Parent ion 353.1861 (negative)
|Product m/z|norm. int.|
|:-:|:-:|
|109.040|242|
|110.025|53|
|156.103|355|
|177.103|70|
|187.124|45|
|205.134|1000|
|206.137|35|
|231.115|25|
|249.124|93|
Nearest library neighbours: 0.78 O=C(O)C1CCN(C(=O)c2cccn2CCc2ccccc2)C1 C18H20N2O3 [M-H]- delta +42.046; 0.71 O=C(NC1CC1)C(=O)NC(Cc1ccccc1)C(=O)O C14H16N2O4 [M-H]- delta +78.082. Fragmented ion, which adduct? [M-H]-. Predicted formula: C21H26N2O3. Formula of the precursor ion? C21H25N2O3-. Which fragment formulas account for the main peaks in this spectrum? 205.134 C12H17N2O-, 156.103 C8H14NO2-, 109.040 C5H5N2O-. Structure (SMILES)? O=C(O)CCC1CCCN(C(=O)c2cccn2CCc2ccccc2)C1. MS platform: Bruker timsTOF Pro 2. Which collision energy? 40 eV. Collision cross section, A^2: 196.1.
